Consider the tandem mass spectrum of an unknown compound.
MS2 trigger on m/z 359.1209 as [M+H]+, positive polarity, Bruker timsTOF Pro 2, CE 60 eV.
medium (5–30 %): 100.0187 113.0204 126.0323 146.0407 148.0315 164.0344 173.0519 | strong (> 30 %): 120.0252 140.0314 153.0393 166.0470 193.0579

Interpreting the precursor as [M+H]+ gives M = 359.1209 - 1.0073, i.e. 358.1136 Da.
Mass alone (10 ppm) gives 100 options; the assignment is C19H16F2N2O3, error +2.0 ppm, RDBE 12.
Identify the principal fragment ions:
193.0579 C10H7F2N2+, loss of C9H10O3
113.0204 C6H3F2+, loss of C13H14N2O3
Suggested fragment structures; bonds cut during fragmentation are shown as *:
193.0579 *Cc1ccn(-c2c(F)cccc2F)n1
113.0204 *c1c(F)cccc1F
ID: O(Cc1ccn(-c2c(F)cccc2F)n1)c1ccc2c(c1)OCCCO2  FORMULA: C19H16F2N2O3
